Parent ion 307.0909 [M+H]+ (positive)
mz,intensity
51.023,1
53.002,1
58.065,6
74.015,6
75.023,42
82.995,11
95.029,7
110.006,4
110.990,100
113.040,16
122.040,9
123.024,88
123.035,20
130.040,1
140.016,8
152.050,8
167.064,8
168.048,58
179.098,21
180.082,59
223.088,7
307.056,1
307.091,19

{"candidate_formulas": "C15H15FN2O2S (-0.7 ppm), C10H16ClFN6S (+2.1 ppm), C12H16F2N2O3S (-4.4 ppm); 30 CHNOPSFCl formulas within 5 ppm", "formula": "C15H15FN2O2S", "groups": "amide; benzene ring; thiophene; aryl fluoride", "smiles": "c1cccc(F)c1C(=O)NCCCNC(=O)c1cccs1", "name": "N-(3-{[(2-fluorophenyl)carbonyl]amino}propyl)thiophene-2-carboxamide", "instrument": "Orbitrap ID-X, MSn scans merged into one pseudo-MS2", "collision_energy": "stepped or merged NCE 20/30/40/60"}
